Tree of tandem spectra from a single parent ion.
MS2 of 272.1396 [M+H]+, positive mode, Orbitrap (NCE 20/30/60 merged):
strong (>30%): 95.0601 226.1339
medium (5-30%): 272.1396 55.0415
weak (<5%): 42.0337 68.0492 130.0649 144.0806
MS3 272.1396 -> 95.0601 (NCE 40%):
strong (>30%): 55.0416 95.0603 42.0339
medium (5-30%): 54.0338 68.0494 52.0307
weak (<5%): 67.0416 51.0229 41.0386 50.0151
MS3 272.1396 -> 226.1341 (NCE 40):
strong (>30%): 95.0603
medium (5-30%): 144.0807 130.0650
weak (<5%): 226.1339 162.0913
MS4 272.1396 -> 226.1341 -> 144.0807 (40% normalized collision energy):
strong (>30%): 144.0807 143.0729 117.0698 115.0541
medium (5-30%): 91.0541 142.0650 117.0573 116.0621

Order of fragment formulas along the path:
C15H18N3O2+ -(C10H11NO2)-> C5H7N2+
C15H18N3O2+ -(CH2O2)-> C14H16N3+ -(C4H6N2)-> C10H10N+
1. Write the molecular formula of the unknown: C15H17N3O2
2. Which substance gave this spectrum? 1-[(1-methyl-1H-pyrazol-3-yl)methyl]-1,2,3,4-tetrahydroquinoline-4-carboxylic acid
3. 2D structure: Cn1ccc(CN2CCC(C(=O)O)c3ccccc32)n1
